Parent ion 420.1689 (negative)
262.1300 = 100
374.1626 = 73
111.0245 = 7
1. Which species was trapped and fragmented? [M+HCOO]-
2. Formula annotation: C18H22FN5O3
3. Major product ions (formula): 374.1626 C18H21FN5O3-, 262.1300 C12H16N5O2-
4. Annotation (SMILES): CC(C)(C)n1ncc2c(=O)[nH]c(NCC(O)COc3ccc(F)cc3)nc21
5. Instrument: Orbitrap ID-X
6. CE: NCE 20
